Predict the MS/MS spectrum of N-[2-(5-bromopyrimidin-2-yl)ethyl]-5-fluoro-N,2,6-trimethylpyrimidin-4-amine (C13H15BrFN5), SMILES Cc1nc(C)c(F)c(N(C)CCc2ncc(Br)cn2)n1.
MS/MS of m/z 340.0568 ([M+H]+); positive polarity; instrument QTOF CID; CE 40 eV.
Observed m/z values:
**MAJOR [30-100%]** 156.094 [C7H11FN3+], 184.971 [C6H6BrN2+]
**MODERATE [5-30%]** 154.078 [C7H9FN3+], 168.094 [C8H11FN3+], 340.057 [C13H16BrFN5+]
**MINOR [0-5%]** 106.053, 115.067, 125.051 [C6H6FN2+], 126.059 [C6H7FN2+]
Collision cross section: 165.7
